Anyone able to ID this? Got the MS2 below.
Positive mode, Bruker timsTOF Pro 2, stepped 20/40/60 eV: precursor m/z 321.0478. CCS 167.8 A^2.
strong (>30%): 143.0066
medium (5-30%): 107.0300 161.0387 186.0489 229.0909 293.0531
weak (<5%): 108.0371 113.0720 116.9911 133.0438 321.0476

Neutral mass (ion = [M+H]+): 321.0478 - 1.0073 = 320.0405 Da.
Accurate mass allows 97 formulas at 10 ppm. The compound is C12H14ClFN2O3S (+2.4 ppm, 6 rings plus double bonds).
Annotated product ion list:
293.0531 C11H15ClFN2O2S+, loss of carbon monoxide (CO)
133.0438 C4H9N2OS+, loss of C8H6ClFO2
108.0371 C7H5F+, loss of C5H10ClN2O3S
107.0300 C7H4F+, loss of C5H11ClN2O3S
Final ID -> CC1C(=O)NCCN1S(=O)(=O)Cc1ccc(F)c(Cl)c1 | C12H14ClFN2O3S
